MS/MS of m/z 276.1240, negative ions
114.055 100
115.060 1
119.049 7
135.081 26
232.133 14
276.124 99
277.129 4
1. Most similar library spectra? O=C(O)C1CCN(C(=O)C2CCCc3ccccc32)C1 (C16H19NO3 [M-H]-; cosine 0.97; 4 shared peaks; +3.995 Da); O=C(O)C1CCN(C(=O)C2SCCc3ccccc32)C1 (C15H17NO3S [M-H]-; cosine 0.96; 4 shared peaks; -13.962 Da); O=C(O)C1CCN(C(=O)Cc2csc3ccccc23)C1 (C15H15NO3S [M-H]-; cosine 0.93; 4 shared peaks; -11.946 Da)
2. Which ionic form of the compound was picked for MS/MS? [M-H]-
3. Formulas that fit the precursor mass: C15H19NO4 (-0.5 ppm), C9H20N5O3P (+3.2 ppm), C16H20FNS (+4.4 ppm), C13H24FNS2 (-7.7 ppm), C13H18F3NO2 (+8.3 ppm); 16 CHNOPSFCl formulas within 10 ppm
4. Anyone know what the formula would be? C15H19NO4
5. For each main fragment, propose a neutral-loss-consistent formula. 232.133 C14H18NO2-; 135.081 C9H11O-; 114.055 C5H8NO2-
6. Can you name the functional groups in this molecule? carboxylic acid; amide; methoxy; benzene ring; pyrrolidine
7. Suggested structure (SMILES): COc1cccc(C(C)C(=O)N2CCC(C(=O)O)C2)c1
8. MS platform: Bruker timsTOF Pro 2
9. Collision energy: stepped 20/40/60 eV
10. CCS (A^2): 177.5
